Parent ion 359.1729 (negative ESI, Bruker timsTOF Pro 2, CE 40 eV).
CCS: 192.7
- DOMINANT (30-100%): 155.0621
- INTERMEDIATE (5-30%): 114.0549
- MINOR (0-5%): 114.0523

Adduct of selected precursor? [M+HCOO]-. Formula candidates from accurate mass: C17H22N4O2 (+1.3 ppm), C17H30OS2 (+2.8 ppm), C14H26ClF3N2 (+3.3 ppm), C12H28FN2O4P (-7.6 ppm), C14H26N4O2S (-9.4 ppm); 29 CHNOPSFCl formulas within 10 ppm. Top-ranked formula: C17H22N4O2. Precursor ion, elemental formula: C18H23N4O4-. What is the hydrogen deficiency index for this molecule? 9. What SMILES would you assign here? CC(NC(=O)NCC(C)(C)O)c1ccc(-c2cncnc2)cc1.
